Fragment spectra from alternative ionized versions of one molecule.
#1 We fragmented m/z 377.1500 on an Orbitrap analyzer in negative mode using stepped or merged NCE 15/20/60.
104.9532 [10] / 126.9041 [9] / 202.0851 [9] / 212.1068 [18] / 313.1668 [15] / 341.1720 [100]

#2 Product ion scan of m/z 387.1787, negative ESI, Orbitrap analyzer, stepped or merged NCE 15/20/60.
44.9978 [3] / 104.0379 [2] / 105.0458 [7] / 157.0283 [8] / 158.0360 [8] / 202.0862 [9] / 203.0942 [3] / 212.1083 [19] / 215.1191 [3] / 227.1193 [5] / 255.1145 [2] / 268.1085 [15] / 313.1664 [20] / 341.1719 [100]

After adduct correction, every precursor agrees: 342.1806 from 377.1500 as [M+Cl]-; 342.1805 from 387.1787 as [M+HCOO]-.
Formula: C17H22N6O2
Fragments: from the [M+HCOO]- precursor, 341.1719 C17H21N6O2-; 158.0360 C8H4N3O-; 157.0283 C8H3N3O-
Smiles: CN(C)C(=O)c1nnn(-c2ccc(NC(=O)CC3CCCC3)cc2)n1
